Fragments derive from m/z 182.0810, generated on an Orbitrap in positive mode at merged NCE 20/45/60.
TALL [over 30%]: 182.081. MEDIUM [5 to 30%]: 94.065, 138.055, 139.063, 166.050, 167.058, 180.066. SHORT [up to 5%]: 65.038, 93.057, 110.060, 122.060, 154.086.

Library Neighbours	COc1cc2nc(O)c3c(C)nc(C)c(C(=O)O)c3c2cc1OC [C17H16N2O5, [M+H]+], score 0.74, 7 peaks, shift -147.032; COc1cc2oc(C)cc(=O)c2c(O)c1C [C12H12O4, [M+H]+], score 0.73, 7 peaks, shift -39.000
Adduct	[M+H]+
Candidate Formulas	C7H13F2NS (+0.3 ppm), C9H11NO3 (-0.9 ppm), C4H12ClN5O (+3.8 ppm)
Formula	C9H11NO3
Precursor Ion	C9H12NO3+
Groups	carboxylic acid, pyridine
Name	5-ethyl-1-methyl-6-oxo-1,6-dihydropyridine-3-carboxylic acid
Smiles	CCc1cc(C(=O)O)cn(C)c1=O
